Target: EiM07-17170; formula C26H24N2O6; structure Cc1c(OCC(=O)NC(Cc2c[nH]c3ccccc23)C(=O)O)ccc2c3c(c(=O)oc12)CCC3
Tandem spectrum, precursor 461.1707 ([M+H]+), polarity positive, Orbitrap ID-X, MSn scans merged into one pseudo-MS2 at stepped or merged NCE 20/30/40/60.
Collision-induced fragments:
>30%: m/z 115.054 [C9H7+]	130.065 [C9H8N+]	188.071 [C11H10NO2+]
5-30%: m/z 77.038 [C6H5+]	91.054	95.049	103.054	118.065 [C8H8N+]	142.065 [C10H8N+]	143.073 [C10H9N+]	144.081 [C10H10N+]	146.060	158.084 [C10H10N2+]	170.060 [C11H8NO+]	171.092 [C11H11N2+]	200.094 [C12H12N2O+]	201.091 [C13H13O2+]	217.086 [C13H13O3+]	415.166 [C25H23N2O4+]	461.171 [C26H25N2O6+]
